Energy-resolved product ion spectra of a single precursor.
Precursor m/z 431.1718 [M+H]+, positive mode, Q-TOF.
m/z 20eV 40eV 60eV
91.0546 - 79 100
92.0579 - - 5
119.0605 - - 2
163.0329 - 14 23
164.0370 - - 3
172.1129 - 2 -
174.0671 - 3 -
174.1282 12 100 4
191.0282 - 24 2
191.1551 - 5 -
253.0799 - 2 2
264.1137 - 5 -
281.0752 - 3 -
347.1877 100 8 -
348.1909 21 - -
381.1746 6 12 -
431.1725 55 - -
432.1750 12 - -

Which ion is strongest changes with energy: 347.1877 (C21H23N4O+) at the low end, 91.0546 (C7H7+) at the high end.
Question: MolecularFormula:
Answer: C22H24F2N4OS
Question: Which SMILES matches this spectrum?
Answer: O=C(Cn1c(SC(F)F)nc2ccccc21)NC1CCN(Cc2ccccc2)CC1
